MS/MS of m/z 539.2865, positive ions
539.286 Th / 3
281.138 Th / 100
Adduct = [2M+Na]+
Formula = C14H18N4O
Precursor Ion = C28H36N8NaO2+
Fragments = 281.138 C14H18N4NaO+
Instrument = Bruker timsTOF Pro 2
Collision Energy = 20 eV
Ccs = 230.4
